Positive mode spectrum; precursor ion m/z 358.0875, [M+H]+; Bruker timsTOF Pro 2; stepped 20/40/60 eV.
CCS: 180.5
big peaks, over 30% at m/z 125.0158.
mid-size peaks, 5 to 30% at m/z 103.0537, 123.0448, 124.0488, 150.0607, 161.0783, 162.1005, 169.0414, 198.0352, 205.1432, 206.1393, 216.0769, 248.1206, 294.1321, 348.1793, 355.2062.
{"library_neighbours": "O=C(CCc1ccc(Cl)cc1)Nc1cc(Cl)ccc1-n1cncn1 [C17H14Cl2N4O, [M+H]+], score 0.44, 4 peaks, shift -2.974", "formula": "C16H20ClNO4S", "groups": "carboxylic acid, sulfonamide, benzene ring, pyrrolidine, aryl chloride", "smiles": "O=C(O)C1CC2CCCCC2N1S(=O)(=O)Cc1ccccc1Cl"}
